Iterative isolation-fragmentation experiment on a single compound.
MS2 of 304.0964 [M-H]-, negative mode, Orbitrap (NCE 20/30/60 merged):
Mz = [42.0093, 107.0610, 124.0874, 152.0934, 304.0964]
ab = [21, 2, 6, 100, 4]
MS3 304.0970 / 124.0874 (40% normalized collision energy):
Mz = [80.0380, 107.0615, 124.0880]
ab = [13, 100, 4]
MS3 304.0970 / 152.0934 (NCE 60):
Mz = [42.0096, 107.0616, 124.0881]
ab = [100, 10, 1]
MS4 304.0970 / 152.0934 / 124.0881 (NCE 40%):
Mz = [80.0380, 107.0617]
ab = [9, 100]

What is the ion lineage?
C14H15ClN5O-, minus C8H5ClN2O gives C6H10N3-
C14H15ClN5O-, minus C8H5ClO gives C6H10N5-, minus N2 gives C6H10N3-
Q: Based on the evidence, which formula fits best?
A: C14H16ClN5O
Q: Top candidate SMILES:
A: O=C(Cc1cccc(Cl)c1)N1CCCC(c2nn[nH]n2)C1
